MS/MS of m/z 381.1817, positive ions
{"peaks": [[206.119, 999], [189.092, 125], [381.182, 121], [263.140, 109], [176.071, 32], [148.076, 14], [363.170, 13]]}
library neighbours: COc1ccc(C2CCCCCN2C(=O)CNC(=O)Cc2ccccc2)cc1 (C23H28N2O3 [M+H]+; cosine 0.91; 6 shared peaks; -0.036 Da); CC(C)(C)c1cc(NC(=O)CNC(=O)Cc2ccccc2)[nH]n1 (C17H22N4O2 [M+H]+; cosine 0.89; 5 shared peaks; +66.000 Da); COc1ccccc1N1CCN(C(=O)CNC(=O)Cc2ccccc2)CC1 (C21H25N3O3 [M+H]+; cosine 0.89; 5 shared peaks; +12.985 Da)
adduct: [M+H]+
formula: C22H24N2O4
fragments: 263.140 C14H19N2O3+, 206.119 C12H16NO2+, 189.092 C12H13O2+
rdbe: 12
smiles: c1(CC(=O)NCC(=O)N2CCCC2c2cccc3c2OCCO3)ccccc1
instrument: Bruker timsTOF Pro 2
collision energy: 20 eV
ccs: 183.2
